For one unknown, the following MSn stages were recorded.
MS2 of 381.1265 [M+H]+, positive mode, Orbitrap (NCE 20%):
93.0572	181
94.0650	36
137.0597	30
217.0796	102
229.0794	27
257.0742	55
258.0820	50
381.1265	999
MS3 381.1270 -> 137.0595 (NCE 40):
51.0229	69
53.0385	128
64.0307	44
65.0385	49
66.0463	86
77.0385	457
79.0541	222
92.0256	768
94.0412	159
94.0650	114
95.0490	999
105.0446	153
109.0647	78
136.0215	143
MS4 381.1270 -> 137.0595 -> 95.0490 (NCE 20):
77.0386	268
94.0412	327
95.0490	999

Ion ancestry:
C21H21N2O3S+ -(C13H12N2OS)-> C8H9O2+ -(C2H2O)-> C6H7O+
FORMULA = C21H20N2O3S
SMILES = COc1ccc(OCC(=O)Nc2ccc(SCc3cccnc3)cc2)cc1
